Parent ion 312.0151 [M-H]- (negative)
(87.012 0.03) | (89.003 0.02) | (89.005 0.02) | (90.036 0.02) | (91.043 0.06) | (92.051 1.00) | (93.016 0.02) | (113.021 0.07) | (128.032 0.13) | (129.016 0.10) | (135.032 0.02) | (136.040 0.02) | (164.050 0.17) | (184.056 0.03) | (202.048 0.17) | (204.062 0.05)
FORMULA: C13H9F2NO4S
FRAGMENTS: 113.021 C6H3F2-; 91.043 C6H5N-
NAME: 4-(3,5-difluorobenzenesulfonamido)benzoic acid
SMILES: O=C(O)c1ccc(NS(=O)(=O)c2cc(F)cc(F)c2)cc1
INSTRUMENT: Bruker timsTOF Pro 2
COLLISION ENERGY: 60 eV
CCS: 162.3
